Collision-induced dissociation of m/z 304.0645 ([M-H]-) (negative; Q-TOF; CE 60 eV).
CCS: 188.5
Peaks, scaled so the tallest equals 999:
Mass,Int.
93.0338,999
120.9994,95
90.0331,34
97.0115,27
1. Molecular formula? C15H15NO4S
2. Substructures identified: carboxylic acid; amide; benzene ring; thiophene
3. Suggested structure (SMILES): Cc1ccc(C(=O)NCCOc2ccc(C(=O)O)cc2)s1
